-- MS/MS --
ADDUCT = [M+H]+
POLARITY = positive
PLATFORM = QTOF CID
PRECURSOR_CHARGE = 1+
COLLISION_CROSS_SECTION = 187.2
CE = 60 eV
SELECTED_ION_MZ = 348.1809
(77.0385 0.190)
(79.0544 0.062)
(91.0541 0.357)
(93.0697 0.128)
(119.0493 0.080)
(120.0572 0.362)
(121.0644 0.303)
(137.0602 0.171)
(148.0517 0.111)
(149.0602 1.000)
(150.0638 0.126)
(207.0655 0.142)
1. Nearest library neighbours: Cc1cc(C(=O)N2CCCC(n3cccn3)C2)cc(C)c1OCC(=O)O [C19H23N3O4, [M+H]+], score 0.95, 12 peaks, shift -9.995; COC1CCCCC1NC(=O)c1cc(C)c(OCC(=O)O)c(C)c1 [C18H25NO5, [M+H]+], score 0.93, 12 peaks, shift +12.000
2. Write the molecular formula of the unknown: C19H25NO5
3. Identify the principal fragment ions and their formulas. 149.0602 C9H9O2+, 120.0572 C8H8O+, 91.0541 C7H7+
4. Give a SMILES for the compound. Cc1cc(C(=O)N2CCOC3CCCCC32)cc(C)c1OCC(=O)O
